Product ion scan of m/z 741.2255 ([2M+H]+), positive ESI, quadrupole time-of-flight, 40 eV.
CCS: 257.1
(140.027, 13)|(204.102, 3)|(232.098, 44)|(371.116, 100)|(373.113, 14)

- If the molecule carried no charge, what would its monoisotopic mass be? 370.1084
- What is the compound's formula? C20H19ClN2O3
- Major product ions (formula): 371.116 C20H20ClN2O3+, 232.098 C13H14NO3+, 204.102 C12H14NO2+, 140.027 C7H7ClN+
- Structure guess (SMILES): O=C(C1CC(=O)N(c2ccccc2Cl)C1)N1CCc2c(O)cccc2C1
- State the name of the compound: 1-(2-chlorophenyl)-4-(5-hydroxy-1,2,3,4-tetrahydroisoquinoline-2-carbonyl)pyrrolidin-2-one
